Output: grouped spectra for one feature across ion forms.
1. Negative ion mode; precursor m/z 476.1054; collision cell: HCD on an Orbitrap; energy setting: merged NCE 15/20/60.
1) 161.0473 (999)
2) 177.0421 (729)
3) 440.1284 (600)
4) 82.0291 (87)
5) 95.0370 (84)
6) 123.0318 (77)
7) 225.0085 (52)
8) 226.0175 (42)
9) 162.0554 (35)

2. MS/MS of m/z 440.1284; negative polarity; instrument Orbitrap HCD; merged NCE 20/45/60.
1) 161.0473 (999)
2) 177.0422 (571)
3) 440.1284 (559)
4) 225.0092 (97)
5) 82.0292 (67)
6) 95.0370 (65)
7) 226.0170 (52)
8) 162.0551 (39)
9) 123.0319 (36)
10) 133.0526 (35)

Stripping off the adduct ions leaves 441.1360 from 476.1054 as [M+Cl]-, 441.1357 from 440.1284 as [M-H]-.
formula: C22H23N3O5S
fragments: from the [M+Cl]- precursor, 440.1284 C22H22N3O5S-; 162.0554 C9H8NO2-
name: 7-{[2-(2,3-DIHYDRO-1H-INDOLE-1-CARBONYL)PYRROLIDIN-1-YL]SULFONYL}-6-METHYL-3,4-DIHYDRO-2H-1,4-BENZOXAZIN-3-ONE
smiles: Cc1cc2c(cc1S(=O)(=O)N1CCCC1C(=O)N1CCc3ccccc31)OCC(=O)N2
